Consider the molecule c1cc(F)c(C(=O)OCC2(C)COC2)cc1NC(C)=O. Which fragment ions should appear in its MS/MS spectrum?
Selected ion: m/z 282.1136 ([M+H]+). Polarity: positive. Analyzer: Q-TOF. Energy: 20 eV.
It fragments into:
180.0459: 100 / 282.1143: 31 / 198.0565: 12 / 85.0650: 7
Collision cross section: 162.7
